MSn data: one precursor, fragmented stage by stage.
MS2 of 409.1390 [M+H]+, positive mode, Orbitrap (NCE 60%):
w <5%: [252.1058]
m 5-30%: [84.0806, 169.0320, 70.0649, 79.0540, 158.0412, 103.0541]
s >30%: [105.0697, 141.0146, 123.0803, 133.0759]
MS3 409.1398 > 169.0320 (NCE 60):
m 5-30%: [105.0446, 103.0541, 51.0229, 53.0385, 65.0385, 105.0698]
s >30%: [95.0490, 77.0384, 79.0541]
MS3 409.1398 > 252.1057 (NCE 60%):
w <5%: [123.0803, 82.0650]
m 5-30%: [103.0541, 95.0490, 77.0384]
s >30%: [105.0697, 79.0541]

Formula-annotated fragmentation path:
C20H23F2N2O3S+ -(C12H14F2N2O)-> C8H9O2S+
C20H23F2N2O3S+ -(C7H5F2NO)-> C13H18NO2S+
Molecular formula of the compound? C20H22F2N2O3S
Top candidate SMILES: Cc1ccc(C)c(S(=O)(=O)N2CCCC2CNC(=O)c2c(F)cccc2F)c1
